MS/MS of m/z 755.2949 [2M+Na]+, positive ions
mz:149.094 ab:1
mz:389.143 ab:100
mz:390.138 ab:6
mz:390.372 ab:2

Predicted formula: C20H22N4OS. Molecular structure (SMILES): Cc1nc(-c2ccsc2)ccc1C(=O)N1CCC(Cn2cccn2)CC1. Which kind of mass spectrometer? Bruker timsTOF Pro 2. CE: 40 eV. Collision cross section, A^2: 279.6.
